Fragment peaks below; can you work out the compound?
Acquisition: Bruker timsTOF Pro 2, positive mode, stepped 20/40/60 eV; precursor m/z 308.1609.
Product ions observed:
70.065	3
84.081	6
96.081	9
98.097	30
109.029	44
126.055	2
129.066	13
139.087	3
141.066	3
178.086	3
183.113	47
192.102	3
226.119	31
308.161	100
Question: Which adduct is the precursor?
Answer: [M+H]+
Question: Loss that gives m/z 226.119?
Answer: C5H6O
Question: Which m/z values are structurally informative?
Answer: 84.081 = tetrahydropyridinium (piperidine type)
Question: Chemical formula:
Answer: C15H21N3O4
Question: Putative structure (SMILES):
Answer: Cc1ccoc1C(=O)NC1CCN(CC2COC(=O)N2)CC1
Question: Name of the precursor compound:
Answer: 3-methyl-N-{1-[(2-oxo-1,3-oxazolidin-4-yl)methyl]piperidin-4-yl}furan-2-carboxamide
